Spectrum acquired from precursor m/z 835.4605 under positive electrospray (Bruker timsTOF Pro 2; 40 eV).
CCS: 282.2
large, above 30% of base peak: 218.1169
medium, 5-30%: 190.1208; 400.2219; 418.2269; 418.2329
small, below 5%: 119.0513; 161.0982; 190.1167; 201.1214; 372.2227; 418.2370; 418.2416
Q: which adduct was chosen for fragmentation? [2M+H]+. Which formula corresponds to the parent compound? C22H31N3O5. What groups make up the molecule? carboxylic acid; amide; lactam; benzene ring. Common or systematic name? 3-methyl-2-(3-{3-methyl-2-[(4-methylphenyl)formamido]butanamido}-2-oxopyrrolidin-1-yl)butanoic acid. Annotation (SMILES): Cc1ccc(C(=O)NC(C(=O)NC2CCN(C(C(=O)O)C(C)C)C2=O)C(C)C)cc1.
